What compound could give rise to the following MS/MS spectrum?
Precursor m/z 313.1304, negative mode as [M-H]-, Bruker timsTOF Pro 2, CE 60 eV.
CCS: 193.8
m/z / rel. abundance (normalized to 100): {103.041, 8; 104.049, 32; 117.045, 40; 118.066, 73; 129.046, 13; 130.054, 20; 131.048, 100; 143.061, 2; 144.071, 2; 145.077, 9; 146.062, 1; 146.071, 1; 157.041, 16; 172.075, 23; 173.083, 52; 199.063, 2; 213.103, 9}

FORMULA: C16H18N4O3
SMILES: N(C(=O)C1CCC(C(=O)O)C1)c1ccc(-c2nc(C)n[nH]2)cc1
